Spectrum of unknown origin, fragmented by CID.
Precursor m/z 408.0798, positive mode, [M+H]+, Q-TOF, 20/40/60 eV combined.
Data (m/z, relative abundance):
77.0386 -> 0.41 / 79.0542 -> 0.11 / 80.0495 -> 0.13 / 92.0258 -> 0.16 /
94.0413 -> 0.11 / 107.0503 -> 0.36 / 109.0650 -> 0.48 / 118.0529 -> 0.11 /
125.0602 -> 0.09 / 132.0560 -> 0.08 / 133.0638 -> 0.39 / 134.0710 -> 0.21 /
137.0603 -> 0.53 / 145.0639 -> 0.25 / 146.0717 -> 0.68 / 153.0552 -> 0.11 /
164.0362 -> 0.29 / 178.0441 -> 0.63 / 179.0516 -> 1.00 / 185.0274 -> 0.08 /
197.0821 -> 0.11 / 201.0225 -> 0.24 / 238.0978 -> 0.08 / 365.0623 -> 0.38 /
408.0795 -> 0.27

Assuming [M+H]+, subtracting the adduct gives 408.0798 - 1.0073 = 407.0725 Da for the neutral.
215 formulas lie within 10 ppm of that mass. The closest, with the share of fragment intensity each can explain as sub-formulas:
C16H9N9O5 -0.3 ppm, 100%
C24H13N3O2S -0.8 ppm, 100%
C16H17N5O4S2 +0.8 ppm, 100%
C18H12F3N3O5 -0.9 ppm, 100%
No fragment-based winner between C16H17N5O4S2 and C16H9N9O5; C16H17N5O4S2 is assigned (+0.8 ppm, RDBE 11).
So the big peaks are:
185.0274 C8H9O3S+, loss of C8H9N5OS
137.0603 C8H9O2+, loss of C8H9N5O2S2
125.0602 C7H9O2+, loss of C9H9N5O2S2
109.0650 C7H9O+, loss of C9H9N5O3S2
107.0503 C7H7O+, loss of C9H11N5O3S2
79.0542 C6H7+, loss of C10H11N5O4S2
77.0386 C6H5+, loss of C10H13N5O4S2; phenyl
Putative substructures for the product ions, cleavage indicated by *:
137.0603 *c1cc(OC)ccc1OC
79.0542 *c1cccc(*)c1
77.0386 *c1cccc(*)c1
Our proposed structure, COc1ccc(OC)c(S(=O)(=O)Nc2cccc(-n3nnnc3SC)c2)c1, matches the formula C16H17N5O4S2.
